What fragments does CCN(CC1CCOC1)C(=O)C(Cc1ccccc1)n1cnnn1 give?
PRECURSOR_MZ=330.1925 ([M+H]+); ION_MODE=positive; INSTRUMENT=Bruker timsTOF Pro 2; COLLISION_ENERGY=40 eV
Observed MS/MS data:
83.050 [62.3]
86.060 [15.7]
91.055 [7.5]
98.097 [6.1]
103.055 [21.3]
105.070 [28.3]
120.081 [15.1]
128.050 [100.0]
130.123 [9.7]
131.049 [24.9]
145.077 [60.3]
156.103 [8.2]
Collision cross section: 176.4
